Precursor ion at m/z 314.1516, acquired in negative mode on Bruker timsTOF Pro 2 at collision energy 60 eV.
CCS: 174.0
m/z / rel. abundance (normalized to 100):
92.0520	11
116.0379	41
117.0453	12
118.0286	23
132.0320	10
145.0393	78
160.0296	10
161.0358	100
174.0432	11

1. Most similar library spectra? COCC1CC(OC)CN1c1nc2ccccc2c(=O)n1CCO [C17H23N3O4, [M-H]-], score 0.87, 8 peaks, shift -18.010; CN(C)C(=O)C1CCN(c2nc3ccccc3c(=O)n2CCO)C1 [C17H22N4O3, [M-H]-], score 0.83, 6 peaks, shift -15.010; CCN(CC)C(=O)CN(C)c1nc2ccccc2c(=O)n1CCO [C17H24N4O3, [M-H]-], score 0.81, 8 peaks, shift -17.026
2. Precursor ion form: [M-H]-
3. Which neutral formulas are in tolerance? C10H21N9OS (-0.3 ppm), C14H22FN3O4 (-1.8 ppm), C17H21N3O3 (+1.9 ppm), C15H18FN7 (-6.0 ppm); 34 CHNOPSFCl formulas within 10 ppm
4. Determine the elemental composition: C17H21N3O3
5. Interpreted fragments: 145.0393 C8H5N2O-, 117.0453 C7H5N2-, 116.0379 C7H4N2-, 92.0520 C6H6N-
6. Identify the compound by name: 3-(2-hydroxyethyl)-2-{5-oxa-8-azaspiro[2.6]nonan-8-yl}-3,4-dihydroquinazolin-4-one
7. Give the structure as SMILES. O=c1c2ccccc2nc(N2CCOCC3(CC3)C2)n1CCO
